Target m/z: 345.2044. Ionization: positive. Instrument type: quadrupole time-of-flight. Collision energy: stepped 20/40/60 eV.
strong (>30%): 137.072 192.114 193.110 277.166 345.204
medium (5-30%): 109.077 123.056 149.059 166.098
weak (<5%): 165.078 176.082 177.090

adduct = [M+H]+
candidate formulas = C17H24N6O2 (+3.0 ppm), C17H32N2OS2 (+4.4 ppm), C18H29FO5 (-8.1 ppm); 37 CHNOPSFCl formulas within 10 ppm
formula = C17H24N6O2
precursor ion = C17H25N6O2+
fragments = 277.166 C14H21N4O2+; 193.110 C9H13N4O+; 192.114 C10H14N3O+; 166.098 C8H12N3O+; 137.072 C7H9N2O+; 123.056 C6H7N2O+; 109.077 C6H9N2+
smiles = COc1cc(C)nc(N2CCN(C(=O)CCCn3cccn3)CC2)n1
